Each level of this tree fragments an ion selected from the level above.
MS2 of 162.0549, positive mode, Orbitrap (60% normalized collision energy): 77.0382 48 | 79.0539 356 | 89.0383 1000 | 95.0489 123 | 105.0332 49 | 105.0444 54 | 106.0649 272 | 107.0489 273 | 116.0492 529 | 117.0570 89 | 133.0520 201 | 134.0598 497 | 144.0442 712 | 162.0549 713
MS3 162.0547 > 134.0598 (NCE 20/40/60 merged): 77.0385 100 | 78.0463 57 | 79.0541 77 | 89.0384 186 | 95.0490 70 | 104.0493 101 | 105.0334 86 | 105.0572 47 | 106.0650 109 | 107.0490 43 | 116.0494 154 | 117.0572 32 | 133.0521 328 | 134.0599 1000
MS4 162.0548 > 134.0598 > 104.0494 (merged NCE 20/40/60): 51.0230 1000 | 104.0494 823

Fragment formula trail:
C9H8NO2+ -(CO)-> C8H8NO+ -(CH2O)-> C7H6N+
What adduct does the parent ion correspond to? [M+H]+. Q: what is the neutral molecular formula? C9H7NO2. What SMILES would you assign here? c12cccc(O)c1ncc(O)c2. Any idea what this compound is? Jineol. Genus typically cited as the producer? Scolopendra.
